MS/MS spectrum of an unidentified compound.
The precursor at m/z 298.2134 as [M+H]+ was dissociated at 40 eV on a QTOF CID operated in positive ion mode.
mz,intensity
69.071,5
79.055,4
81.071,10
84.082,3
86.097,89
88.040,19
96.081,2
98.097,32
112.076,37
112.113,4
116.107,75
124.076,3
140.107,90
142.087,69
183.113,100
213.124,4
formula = C15H27N3O3
name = 3-(hydroxymethyl)-N-[3-oxo-3-(piperidin-1-yl)propyl]piperidine-1-carboxamide
smiles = O=C(CCNC(=O)N1CCCC(CO)C1)N1CCCCC1
